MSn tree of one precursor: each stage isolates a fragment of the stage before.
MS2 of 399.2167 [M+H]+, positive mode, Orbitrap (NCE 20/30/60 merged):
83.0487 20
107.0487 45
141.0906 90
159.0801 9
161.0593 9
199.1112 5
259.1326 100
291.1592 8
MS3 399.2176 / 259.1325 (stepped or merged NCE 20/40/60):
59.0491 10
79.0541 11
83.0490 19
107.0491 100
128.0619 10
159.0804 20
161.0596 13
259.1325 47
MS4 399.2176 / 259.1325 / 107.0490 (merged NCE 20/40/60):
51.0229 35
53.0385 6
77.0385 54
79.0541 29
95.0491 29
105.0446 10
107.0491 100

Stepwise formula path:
C24H31O5+, minus C8H12O2 gives C16H19O3+, minus C9H12O2 gives C7H7O+
Formula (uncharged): C24H30O5. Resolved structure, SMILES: COc1ccccc1C1C2=C(CC(C)(C)CC2=O)OC2(O)CC(C)(C)CC(=O)C12.
